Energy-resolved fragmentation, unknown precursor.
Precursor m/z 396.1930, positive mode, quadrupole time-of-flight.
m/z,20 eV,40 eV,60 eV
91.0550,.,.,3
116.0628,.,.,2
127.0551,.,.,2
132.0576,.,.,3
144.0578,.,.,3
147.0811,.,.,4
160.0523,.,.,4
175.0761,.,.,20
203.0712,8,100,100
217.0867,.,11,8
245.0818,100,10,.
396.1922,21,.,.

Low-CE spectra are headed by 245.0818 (C14H13O4+); high-CE spectra are headed by 203.0712 (C12H11O3+).
1. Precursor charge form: [M+H]+
2. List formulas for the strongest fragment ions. 245.0818 C14H13O4+, 217.0867 C13H13O3+, 203.0712 C12H11O3+, 175.0761 C11H11O2+
3. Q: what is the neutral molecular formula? C22H25N3O4
4. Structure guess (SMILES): COc1ccc2c(C)c(CCC(=O)N3CCCCC3c3cn[nH]c3)c(=O)oc2c1
